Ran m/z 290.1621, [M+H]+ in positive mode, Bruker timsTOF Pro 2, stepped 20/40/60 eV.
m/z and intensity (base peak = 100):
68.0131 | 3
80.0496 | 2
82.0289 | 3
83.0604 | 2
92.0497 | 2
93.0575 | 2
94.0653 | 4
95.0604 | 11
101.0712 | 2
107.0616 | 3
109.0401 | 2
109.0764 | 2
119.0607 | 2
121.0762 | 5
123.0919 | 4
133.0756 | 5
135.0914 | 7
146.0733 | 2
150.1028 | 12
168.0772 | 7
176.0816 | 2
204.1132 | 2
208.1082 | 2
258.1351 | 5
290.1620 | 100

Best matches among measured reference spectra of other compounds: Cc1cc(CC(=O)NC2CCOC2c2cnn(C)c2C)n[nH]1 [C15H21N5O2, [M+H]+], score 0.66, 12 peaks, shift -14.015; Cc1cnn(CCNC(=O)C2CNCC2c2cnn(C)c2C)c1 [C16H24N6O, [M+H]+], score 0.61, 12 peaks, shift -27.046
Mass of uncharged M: 289.1539
Provide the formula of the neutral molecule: C14H19N5O2
Canonical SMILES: C1C(c2cnn(C)c2)CCN1c1cc(O)nc(COC)n1
What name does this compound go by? 2-(methoxymethyl)-6-[3-(1-methyl-1H-pyrazol-4-yl)pyrrolidin-1-yl]pyrimidin-4-ol
